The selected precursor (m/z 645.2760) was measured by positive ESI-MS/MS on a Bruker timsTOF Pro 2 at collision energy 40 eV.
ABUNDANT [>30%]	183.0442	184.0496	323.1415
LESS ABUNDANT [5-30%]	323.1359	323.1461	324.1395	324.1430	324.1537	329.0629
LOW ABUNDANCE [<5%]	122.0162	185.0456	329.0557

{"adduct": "[2M+H]+", "formula": "C16H19FN2O4", "rdbe": "8", "name": "(4aR,7aS)-1-(6-fluoro-2,3-dimethoxybenzoyl)-octahydro-1H-pyrrolo[3,4-b]pyridin-5-one", "smiles": "COc1ccc(F)c(C(=O)N2CCCC3C(=O)NCC32)c1OC"}
